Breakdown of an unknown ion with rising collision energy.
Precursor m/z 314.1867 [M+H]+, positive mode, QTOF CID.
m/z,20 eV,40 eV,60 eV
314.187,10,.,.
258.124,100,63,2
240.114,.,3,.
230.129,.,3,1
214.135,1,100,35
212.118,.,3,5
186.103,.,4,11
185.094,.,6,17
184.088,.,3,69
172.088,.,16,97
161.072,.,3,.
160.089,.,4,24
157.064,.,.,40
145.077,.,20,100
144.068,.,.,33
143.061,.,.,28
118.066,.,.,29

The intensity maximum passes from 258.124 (C14H16N3O2+) at low energy to 145.077 (C9H9N2+) at high energy.
Assign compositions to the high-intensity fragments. 258.124 C14H16N3O2+, 214.135 C13H16N3+, 186.103 C11H12N3+, 184.088 C11H10N3+, 172.088 C10H10N3+, 160.089 C9H10N3+, 145.077 C9H9N2+, 144.068 C9H8N2+
From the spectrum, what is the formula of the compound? C18H23N3O2
Chemical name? tert-butyl (2S)-1-(6-methylquinazolin-4-yl)pyrrolidine-2-carboxylate
Predicted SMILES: Cc1ccc2ncnc(N3CCCC3C(=O)OC(C)(C)C)c2c1
